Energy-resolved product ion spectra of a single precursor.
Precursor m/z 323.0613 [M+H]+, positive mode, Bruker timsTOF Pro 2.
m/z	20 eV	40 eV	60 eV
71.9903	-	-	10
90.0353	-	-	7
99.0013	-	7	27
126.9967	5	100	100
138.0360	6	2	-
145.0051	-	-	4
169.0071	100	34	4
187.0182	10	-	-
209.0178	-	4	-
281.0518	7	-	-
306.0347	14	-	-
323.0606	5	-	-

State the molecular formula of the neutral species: C13H11FN4O3S
Structure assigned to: N-(3-carbamoyl-4-fluorophenyl)-2-acetamido-1,3-thiazole-4-carboxamide
Translate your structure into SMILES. s1cc(C(=O)Nc2ccc(F)c(C(N)=O)c2)nc1NC(C)=O
